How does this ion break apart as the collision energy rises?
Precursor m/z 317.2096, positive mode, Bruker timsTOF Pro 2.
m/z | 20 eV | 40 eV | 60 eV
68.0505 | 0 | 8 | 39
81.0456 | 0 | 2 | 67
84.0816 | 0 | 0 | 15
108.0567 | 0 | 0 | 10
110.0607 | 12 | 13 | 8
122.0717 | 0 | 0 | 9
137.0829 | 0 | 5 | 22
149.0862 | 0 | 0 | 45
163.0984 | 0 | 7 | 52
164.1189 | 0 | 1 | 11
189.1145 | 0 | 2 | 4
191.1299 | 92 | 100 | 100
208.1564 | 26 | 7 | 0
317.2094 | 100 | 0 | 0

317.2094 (C16H25N6O+) is most intense at low collision energy but is overtaken by 191.1299 (C10H15N4+) at high collision energy.
- PRECURSOR_TYPE: [M+H]+
- Which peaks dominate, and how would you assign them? 208.1564 C10H18N5+; 191.1299 C10H15N4+; 164.1189 C9H14N3+; 163.0984 C8H11N4+; 137.0829 C6H9N4+; 110.0607 C6H8NO+; 84.0816 C5H10N+; 81.0456 C4H5N2+
- What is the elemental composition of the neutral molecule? C16H24N6O
- Structure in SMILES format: CNc1cc(N2CCCC2CNCc2c(C)noc2C)ncn1
